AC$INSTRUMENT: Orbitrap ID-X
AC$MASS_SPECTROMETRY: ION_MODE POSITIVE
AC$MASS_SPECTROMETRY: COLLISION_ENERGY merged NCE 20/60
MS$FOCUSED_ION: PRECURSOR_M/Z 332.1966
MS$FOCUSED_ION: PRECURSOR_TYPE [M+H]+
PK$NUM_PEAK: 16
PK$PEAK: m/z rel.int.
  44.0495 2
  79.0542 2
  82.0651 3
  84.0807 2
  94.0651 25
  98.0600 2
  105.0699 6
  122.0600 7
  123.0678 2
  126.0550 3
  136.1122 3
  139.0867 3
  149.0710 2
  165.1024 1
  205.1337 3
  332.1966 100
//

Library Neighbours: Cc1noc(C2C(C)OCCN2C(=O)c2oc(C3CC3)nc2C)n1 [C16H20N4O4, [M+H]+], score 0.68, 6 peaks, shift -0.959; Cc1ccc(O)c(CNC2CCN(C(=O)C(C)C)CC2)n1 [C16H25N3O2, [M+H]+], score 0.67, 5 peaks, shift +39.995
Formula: C18H25N3O3
Fragments: 205.1337 C12H17N2O+; 139.0867 C7H11N2O+; 126.0550 C6H8NO2+; 122.0600 C7H8NO+; 105.0699 C8H9+; 94.0651 C6H8N+
Smiles: CN1CC2(CC3CCC(C2)N3Cc2ccn(C)c(=O)c2)OCC1=O
